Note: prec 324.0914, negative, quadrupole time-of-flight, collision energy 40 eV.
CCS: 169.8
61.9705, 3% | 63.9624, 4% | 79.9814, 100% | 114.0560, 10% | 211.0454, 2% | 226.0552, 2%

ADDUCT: [M-H]-
FORMULA: C15H19NO5S
PRECURSOR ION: C15H18NO5S-
FRAGMENTS: 114.0560 C5H8NO2-; 79.9814 H2NO2S-; 63.9624 O2S-
SMILES: c1cc2c(cc1CCS(=O)(=O)NC1CC(C(=O)O)C1)CCO2
